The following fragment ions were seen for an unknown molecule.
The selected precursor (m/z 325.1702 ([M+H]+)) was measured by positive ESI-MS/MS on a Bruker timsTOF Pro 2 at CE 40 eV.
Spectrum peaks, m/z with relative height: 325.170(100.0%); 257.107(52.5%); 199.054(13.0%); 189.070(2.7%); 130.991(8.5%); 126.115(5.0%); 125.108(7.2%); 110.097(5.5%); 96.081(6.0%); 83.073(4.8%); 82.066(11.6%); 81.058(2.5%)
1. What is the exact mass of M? 324.1620
2. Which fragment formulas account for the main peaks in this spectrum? 257.107 C10H17N4O2S+; 199.054 C8H11N2O2S+; 130.991 C3H3N2O2S+; 125.108 C7H13N2+; 82.066 C5H8N+
3. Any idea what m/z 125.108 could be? C7H13N2+
4. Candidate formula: C15H24N4O2S
5. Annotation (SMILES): c1c(S(=O)(=O)N2C3CCC2CN(C)C3)cnn1C1CCCC1
